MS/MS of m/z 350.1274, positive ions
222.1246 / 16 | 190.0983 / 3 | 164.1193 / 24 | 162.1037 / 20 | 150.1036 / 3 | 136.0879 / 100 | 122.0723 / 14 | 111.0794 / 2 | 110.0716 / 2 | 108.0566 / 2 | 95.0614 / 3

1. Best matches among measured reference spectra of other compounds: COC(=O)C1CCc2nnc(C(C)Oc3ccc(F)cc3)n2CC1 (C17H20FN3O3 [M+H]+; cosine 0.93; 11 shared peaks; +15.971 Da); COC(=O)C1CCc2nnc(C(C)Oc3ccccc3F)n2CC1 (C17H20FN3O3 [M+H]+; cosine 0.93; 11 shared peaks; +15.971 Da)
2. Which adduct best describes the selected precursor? [M+H]+
3. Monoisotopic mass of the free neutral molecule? 349.1193
4. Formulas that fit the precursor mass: C17H20ClN3O3 (+2.3 ppm), C12H25F2NO4S2 (+2.3 ppm), C15H25ClNO4P (-2.4 ppm), C14H20FNO8 (+8.1 ppm), C15H19ClF3N3O (+9.3 ppm); 81 CHNOPSFCl formulas within 10 ppm
5. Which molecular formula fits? C17H20ClN3O3
6. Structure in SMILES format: COC(=O)C1CCc2nnc(C(C)Oc3cccc(Cl)c3)n2CC1
7. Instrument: Bruker timsTOF Pro 2
8. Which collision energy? 60 eV
9. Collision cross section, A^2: 182.1
